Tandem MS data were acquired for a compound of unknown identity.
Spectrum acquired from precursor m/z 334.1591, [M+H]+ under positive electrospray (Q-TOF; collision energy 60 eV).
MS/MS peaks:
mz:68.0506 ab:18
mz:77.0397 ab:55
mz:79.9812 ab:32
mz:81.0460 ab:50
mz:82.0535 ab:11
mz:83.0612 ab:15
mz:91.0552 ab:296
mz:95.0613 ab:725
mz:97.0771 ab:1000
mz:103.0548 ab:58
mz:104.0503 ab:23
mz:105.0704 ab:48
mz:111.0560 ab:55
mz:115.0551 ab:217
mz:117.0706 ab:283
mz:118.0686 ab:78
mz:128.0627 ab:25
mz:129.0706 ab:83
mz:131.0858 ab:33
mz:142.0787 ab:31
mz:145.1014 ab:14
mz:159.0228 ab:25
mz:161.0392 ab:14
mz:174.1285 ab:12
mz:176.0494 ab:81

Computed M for [M+H]+: 334.1591 - 1.0073 = 333.1518
Taking C17H23N3O2S from the 47 candidates at 10 ppm (+2.2 ppm error, RDBE 8).
Key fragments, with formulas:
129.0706 C10H9+, loss of C7H15N3O2S
118.0686 C5H12NS+, loss of C12H12N2O2
117.0706 C9H9+, loss of C8H15N3O2S
115.0551 C9H7+, loss of C8H17N3O2S
103.0548 C8H7+, loss of C9H17N3O2S
97.0771 C5H9N2+, loss of C12H15NO2S
95.0613 C5H7N2+, loss of C12H17NO2S
91.0552 C7H7+, loss of C10H17N3O2S; benzyl/tropylium
77.0397 C6H5+, loss of C11H19N3O2S; phenyl
Fragments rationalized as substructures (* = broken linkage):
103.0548 *CC(*)c1ccccc1
97.0771 *c1c(C)cnn1C
95.0613 *c1c(C)cnn1C
91.0552 *C(*)c1ccccc1
These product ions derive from Cc1cnn(C)c1S(=O)(=O)N1CC(C)(C)CC1c1ccccc1, molecular formula C17H23N3O2S.
